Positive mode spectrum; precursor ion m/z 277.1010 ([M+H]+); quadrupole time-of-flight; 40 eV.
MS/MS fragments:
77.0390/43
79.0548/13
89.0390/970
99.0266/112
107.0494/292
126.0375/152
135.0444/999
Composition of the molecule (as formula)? C14H16N2O2S
Which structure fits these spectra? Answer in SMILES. CCc1cnc(CNC(=O)c2cccc(CO)c2)s1
